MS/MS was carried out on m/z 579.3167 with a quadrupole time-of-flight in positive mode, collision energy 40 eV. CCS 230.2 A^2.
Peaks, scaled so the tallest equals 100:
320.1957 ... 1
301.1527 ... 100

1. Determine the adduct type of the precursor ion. [2M+Na]+
2. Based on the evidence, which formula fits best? C15H22N2O3
